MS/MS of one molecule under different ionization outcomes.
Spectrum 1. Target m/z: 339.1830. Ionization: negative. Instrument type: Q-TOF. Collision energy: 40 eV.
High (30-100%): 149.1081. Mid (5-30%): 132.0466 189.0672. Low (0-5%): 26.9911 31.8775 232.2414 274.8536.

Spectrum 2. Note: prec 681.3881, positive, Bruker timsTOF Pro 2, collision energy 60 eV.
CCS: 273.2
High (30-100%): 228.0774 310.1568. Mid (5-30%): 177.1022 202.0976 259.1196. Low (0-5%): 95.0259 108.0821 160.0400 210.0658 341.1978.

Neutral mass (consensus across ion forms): 340.1903 from 339.1830 as [M-H]-, 340.1904 from 681.3881 as [2M+H]+
FORMULA	C19H24N4O2
FRAGMENTS	from the [2M+H]+ precursor, 310.1568 C18H20N3O2+, 259.1196 C13H15N4O2+, 228.0774 C12H10N3O2+, 202.0976 C11H12N3O+, 177.1022 C10H13N2O+
SMILES	c1(C(=O)Nc2cccc(C(=O)NC)c2C)cnn(C2CCCCC2)c1
